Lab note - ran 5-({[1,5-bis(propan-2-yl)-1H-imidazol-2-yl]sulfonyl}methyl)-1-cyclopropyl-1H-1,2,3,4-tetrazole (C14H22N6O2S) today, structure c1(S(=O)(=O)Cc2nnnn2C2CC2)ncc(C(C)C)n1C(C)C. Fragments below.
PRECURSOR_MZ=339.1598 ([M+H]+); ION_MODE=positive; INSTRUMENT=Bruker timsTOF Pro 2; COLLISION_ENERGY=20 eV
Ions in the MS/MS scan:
strong (>30%): 111.092 123.092 153.139 217.101 297.113 339.161
medium (5-30%): 95.061 157.043 165.139 176.119 214.065 254.077
Ion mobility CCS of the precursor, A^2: 178.3
